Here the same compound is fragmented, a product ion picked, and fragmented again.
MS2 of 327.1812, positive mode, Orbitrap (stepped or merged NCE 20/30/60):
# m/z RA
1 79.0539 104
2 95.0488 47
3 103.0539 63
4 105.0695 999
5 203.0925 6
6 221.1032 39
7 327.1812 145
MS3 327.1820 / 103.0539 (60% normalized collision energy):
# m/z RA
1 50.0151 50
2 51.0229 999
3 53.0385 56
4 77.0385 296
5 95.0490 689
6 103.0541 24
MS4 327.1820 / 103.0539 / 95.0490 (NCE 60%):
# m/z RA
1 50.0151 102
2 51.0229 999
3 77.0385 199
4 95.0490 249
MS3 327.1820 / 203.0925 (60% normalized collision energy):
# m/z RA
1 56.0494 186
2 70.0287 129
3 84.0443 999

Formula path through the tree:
C18H23N4O2+, minus C10H16N4O2 gives C8H7+
C18H23N4O2+, minus C8H12O gives C10H11N4O+
The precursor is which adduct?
[M+H]+
Top-ranked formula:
C18H22N4O2
Structure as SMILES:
C1COCCN1c1nccc(C(=O)N(C)Cc2ccccc2C)n1
